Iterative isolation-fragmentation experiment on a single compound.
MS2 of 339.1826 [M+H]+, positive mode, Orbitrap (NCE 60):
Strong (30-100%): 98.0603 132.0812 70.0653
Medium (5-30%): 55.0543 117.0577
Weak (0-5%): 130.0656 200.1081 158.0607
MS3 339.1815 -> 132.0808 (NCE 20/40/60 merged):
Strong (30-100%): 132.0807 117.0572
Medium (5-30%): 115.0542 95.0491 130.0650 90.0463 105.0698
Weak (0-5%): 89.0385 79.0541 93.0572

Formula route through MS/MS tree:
C19H23N4O2+ -(C10H13N3O2)-> C9H10N+
- Chemical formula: C19H22N4O2
- Proposed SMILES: N1(C(=O)C2CCN(C(C)=O)C2)CC(n2cccn2)Cc2ccccc21
